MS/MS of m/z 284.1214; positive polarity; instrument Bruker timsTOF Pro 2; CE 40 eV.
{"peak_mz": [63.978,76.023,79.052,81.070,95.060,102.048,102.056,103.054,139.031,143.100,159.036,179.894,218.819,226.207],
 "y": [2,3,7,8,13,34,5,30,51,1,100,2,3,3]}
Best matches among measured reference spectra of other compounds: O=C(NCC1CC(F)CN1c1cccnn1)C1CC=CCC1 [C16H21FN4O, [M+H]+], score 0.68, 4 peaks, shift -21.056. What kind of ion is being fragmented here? [M+H-NH3]+. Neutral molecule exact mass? 300.1398. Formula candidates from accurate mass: C15H22ClFN2O (+0.7 ppm), C8H24N6O2S2 (+1.5 ppm), C13H18F2N4O2 (+3.0 ppm), C13H27ClFO2P (-4.8 ppm), C8H19ClF2N8 (+5.8 ppm); 29 CHNOPSFCl formulas within 10 ppm. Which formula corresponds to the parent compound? C13H18F2N4O2. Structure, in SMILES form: Cn1nc(C(=O)NCC2(C(N)=O)CCCC2)cc1C(F)F.
